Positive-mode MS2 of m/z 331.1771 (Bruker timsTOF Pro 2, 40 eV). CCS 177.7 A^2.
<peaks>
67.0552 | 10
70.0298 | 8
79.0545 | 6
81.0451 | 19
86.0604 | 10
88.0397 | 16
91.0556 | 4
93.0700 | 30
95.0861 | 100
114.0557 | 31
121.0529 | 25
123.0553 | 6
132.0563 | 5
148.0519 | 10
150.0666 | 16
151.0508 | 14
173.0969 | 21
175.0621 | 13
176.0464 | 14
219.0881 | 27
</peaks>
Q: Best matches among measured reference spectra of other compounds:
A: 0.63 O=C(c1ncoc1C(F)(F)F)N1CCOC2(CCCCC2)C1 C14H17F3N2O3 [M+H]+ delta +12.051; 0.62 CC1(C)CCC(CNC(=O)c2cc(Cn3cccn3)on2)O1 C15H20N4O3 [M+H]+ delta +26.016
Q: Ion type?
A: [M+H]+
Q: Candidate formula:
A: C17H22N4O3
Q: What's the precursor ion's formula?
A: C17H23N4O3+
Q: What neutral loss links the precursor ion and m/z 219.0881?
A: C7H12O
Q: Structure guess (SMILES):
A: C1CCC1CC1COCCN1C(=O)c1cc(Cn2cccn2)on1
